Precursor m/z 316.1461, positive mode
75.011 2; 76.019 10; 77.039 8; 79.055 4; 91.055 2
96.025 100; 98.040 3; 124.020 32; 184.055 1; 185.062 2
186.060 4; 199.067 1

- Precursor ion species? [M+H]+
- From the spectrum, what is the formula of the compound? C17H18FN3O2
- The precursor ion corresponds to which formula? C17H19FN3O2+
- Which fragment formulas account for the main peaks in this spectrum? 124.020 C6H3FNO+, 96.025 C5H3FN+, 76.019 C5H2N+
- Any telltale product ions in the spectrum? 77.039 = phenyl
- Which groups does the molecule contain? amide, benzene ring, pyridine, aryl fluoride
- In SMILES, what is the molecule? N(C(=O)c1cncc(F)c1)c1ccc(C)c(C(=O)NC(C)C)c1
- Instrument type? Bruker timsTOF Pro 2
- CE: 60 eV
- CCS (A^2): 180.7
